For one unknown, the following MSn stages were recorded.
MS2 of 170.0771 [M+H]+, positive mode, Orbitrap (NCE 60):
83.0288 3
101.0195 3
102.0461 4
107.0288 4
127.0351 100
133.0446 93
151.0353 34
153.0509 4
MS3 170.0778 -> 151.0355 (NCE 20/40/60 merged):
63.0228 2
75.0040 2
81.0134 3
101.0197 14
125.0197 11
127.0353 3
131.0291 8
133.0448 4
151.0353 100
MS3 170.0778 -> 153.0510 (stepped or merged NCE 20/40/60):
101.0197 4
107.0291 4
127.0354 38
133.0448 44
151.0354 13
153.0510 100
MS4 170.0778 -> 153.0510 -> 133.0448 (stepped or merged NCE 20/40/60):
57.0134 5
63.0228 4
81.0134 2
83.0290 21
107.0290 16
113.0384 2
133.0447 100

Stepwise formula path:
C9H10F2N+ -(H5N)-> C9H5F2+
C9H10F2N+ -(H3N)-> C9H7F2+ -(FH)-> C9H6F+
{"formula": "C9H9F2N", "smiles": "NC1CC1c1ccc(F)c(F)c1"}
